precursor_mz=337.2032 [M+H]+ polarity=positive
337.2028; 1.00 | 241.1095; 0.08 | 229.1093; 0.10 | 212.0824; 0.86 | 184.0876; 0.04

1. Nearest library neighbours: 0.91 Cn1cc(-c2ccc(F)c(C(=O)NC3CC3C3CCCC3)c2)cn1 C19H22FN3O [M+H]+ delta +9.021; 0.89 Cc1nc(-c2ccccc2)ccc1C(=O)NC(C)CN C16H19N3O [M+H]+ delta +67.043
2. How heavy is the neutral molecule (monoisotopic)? 336.1950
3. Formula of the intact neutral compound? C20H24N4O
4. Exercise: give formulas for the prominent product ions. 241.1095 C13H13N4O+, 229.1093 C12H13N4O+, 212.0824 C12H10N3O+, 184.0876 C11H10N3+
5. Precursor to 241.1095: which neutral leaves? C7H12
6. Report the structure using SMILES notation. Cc1ccc(Nc2cccc(C(=O)N3CCC3C3CCCC3)c2)nn1
7. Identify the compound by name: N-[3-(2-cyclopentylazetidine-1-carbonyl)phenyl]-6-methylpyridazin-3-amine
8. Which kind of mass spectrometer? Bruker timsTOF Pro 2
9. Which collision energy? 20 eV
10. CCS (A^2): 193.6
